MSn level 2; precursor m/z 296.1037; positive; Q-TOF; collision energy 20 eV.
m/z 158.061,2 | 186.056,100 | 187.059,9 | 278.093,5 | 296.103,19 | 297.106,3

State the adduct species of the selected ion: [M+H]+
If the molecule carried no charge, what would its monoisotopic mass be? 295.0957
Provide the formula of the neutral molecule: C16H13N3O3
Suggested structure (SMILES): Cc1nc(-c2ccco2)ccc1C(=O)Nc1ncccc1O
Known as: 6-(furan-2-yl)-N-(3-hydroxypyridin-2-yl)-2-methylpyridine-3-carboxamide
